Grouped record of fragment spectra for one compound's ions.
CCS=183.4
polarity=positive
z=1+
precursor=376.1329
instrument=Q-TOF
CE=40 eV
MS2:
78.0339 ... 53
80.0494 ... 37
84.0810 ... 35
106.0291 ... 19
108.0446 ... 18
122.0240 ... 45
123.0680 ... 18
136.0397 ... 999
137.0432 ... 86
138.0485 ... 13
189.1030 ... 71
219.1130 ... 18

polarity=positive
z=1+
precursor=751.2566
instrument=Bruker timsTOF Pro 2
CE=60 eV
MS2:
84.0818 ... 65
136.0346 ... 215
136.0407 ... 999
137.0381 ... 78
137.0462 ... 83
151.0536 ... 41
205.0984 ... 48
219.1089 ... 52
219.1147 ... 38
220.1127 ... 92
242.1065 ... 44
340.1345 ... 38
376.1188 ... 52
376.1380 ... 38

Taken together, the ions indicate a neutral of 375.1256 from 376.1329 as [M+H]+, 375.1247 from 751.2566 as [2M+H]+.
Formula: C18H21N3O4S
Fragments: from the [M+H]+ precursor, 189.1030 C11H13N2O+; 136.0397 C7H6NO2+; 122.0240 C6H4NO2+; 80.0494 C5H6N+; 78.0339 C5H4N+
Smiles: COc1ncccc1C(=O)N1CCCC(S(=O)(=O)Nc2ccccc2)C1
Name: 1-(2-methoxypyridine-3-carbonyl)-N-phenylpiperidine-3-sulfonamide
